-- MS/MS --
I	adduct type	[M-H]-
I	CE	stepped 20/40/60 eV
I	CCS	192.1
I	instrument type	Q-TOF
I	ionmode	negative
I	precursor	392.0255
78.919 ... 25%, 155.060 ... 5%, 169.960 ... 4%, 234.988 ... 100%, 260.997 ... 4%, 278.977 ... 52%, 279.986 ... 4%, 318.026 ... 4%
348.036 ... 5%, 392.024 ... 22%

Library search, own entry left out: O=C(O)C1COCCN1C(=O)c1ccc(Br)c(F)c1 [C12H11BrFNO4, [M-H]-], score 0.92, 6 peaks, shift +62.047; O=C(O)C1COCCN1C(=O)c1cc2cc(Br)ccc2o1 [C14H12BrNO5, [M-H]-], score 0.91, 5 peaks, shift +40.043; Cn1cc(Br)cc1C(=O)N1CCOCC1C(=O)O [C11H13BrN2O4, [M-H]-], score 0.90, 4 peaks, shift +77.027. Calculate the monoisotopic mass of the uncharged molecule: 393.0324. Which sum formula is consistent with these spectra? C16H16BrN3O4. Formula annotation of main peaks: 234.988 C10H8BrN2-, 155.060 C10H7N2-, 78.919 Br-. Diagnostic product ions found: 78.919 = bromide. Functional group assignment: carboxylic acid, amide, benzene ring, morpholine, pyrazole, aryl bromide. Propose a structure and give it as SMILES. Cc1c(C(=O)N2CCOCC2C(=O)O)cnn1-c1cccc(Br)c1.
